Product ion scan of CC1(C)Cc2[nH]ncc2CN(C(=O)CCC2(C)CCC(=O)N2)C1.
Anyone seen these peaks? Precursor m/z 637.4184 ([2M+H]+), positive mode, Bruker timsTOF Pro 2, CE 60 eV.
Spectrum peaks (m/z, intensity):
strong (>30%): 154.087 [C8H12NO2+] 166.135 [C9H16N3+]
medium (5-30%): 137.108 [C8H13N2+] 149.108 [C9H13N2+] 301.202
weak (<5%): 95.061 [C5H7N2+] 111.081 [C7H11O+] 137.061 [C8H9O2+]
CCS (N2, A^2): 243.0
